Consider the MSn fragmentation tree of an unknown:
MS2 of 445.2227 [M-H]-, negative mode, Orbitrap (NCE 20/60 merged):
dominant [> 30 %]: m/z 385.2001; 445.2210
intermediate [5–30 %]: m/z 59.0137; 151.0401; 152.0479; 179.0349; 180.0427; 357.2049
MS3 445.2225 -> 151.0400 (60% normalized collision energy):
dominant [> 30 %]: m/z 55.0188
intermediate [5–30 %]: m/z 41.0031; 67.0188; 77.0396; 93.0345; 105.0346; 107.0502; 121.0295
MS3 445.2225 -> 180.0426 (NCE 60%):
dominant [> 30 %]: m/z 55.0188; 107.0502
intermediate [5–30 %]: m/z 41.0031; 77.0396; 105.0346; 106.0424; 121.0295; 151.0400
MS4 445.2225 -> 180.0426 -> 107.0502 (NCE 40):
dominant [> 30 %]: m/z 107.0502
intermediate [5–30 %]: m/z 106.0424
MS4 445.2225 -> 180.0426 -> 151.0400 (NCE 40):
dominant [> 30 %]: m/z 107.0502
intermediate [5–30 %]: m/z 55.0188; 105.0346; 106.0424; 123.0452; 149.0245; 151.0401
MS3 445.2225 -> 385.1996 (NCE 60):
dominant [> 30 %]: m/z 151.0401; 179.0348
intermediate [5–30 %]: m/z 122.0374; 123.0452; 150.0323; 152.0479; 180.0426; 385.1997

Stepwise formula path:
C25H33O7- -(C17H26O4)-> C8H7O3-
C25H33O7- -(C16H25O3)-> C9H8O4- -(C2HO3)-> C7H7O-
C25H33O7- -(C16H25O3)-> C9H8O4- -(CHO)-> C8H7O3-
C25H33O7- -(C2H4O2)-> C23H29O5-
Question: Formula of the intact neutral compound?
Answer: C25H34O7
Question: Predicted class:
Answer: Organoheterocyclic compounds / Benzofurans
Question: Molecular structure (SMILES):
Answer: CC(=O)OC1C(O)CC2(C)C(CCC(C)C23Cc2c(O)cc(CO)c(C=O)c2O3)C1(C)C
